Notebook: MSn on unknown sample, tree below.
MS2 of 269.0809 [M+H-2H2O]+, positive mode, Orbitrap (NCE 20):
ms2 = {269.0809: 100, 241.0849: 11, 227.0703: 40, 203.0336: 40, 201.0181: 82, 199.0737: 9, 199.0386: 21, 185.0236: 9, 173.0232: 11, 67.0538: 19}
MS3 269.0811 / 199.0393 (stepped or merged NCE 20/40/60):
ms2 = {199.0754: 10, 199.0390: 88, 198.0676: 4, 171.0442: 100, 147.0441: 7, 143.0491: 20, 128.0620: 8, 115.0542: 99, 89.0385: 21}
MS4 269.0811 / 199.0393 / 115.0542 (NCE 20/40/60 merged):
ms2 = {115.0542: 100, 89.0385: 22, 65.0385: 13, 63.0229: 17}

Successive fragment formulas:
C16H13O4+, minus C4H6O gives C12H7O3+
Question: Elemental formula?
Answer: C16H16O6
Question: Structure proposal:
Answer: CC(C)(O)C(O)COc1c2occc2cc2ccc(=O)oc12
Question: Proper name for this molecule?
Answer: Heraclenol
